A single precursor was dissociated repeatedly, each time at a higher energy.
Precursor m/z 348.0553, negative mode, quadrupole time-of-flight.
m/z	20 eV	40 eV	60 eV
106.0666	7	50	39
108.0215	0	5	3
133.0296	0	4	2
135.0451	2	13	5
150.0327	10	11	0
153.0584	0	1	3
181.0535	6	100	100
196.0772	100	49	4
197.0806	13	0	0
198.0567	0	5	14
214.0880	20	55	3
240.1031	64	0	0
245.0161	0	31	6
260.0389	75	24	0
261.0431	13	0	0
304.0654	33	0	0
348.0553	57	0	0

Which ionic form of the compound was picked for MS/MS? [M-H]-. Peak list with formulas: 304.0654 C15H14NO4S-; 260.0389 C13H10NO3S-; 135.0451 C8H7O2-; 106.0666 C7H8N-. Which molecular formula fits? C16H15NO6S. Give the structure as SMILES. CN(c1ccccc1C(=O)O)S(=O)(=O)c1cccc2c1OCCO2.
